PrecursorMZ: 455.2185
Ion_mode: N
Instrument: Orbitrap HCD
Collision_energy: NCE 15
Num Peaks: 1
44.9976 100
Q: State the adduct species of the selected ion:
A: [M+HCOO]-
Q: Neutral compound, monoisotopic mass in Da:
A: 410.2206
Q: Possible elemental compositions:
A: C24H30N2O4 (-0.6 ppm), C25H26N6 (-3.9 ppm), C27H29F3 (-4.5 ppm); 38 CHNOPSFCl formulas within 5 ppm
Q: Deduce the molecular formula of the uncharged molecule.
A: C24H30N2O4
Q: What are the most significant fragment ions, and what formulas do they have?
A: 44.9976 CHO2-
Q: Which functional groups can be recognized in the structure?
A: amide, carbamate, benzene ring, piperidine
Q: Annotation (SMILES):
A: CCCCOc1ccc(C(=O)NCC2CCN(C(=O)Oc3ccccc3)CC2)cc1
